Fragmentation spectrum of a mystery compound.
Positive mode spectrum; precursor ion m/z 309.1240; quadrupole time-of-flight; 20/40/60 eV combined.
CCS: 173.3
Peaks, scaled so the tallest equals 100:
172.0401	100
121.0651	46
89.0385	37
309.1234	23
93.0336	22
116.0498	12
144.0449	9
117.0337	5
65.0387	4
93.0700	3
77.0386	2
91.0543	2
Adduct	[M+H-CH3OH]+
Formula	C19H20N2O4
Smiles	COC(=O)C1C2CCC(C2)C1NC(=O)c1ccc(-c2cnco2)cc1
Name	methyl 3-[4-(1,3-oxazol-5-yl)benzamido]bicyclo[2.2.1]heptane-2-carboxylate
